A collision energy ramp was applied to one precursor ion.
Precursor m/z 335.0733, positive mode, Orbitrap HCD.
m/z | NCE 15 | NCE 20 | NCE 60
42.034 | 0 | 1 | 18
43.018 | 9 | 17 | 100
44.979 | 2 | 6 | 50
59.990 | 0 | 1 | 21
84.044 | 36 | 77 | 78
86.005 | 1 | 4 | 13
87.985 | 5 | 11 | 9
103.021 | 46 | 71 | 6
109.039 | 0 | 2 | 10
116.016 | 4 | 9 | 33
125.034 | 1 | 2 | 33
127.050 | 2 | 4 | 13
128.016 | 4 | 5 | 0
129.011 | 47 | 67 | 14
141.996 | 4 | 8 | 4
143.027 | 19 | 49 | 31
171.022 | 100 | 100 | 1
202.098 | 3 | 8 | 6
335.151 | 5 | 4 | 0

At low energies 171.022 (C6H7N2O2S+) dominates the spectrum; 43.018 (C2H3O+) does so at high energies.
Adduct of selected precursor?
[M+H]+
Empirical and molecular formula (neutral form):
C13H11FN6O2S
SMILES:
c1(NC(=O)CSc2nnnn2-c2ccccc2F)cc(C)on1
